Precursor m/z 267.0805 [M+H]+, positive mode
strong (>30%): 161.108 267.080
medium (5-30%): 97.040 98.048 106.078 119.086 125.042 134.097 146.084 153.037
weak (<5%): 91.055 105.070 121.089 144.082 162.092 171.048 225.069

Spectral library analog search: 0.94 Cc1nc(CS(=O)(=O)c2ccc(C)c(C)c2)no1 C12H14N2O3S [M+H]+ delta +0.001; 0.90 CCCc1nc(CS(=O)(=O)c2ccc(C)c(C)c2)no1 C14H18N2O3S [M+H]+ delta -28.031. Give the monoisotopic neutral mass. 266.0725. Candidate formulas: C12H14N2O3S (+2.7 ppm), C17H11FO2 (-4.1 ppm), C11H16ClFO4 (+4.2 ppm); 32 CHNOPSFCl formulas within 10 ppm. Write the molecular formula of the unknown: C12H14N2O3S. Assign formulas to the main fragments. 153.037 C8H9OS+; 106.078 C8H10+; 97.040 C4H5N2O+. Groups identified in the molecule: sulfone, benzene ring. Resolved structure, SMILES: Cc1ccc(S(=O)(=O)Cc2noc(C)n2)c(C)c1. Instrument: Bruker timsTOF Pro 2. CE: 20 eV. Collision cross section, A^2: 159.2.
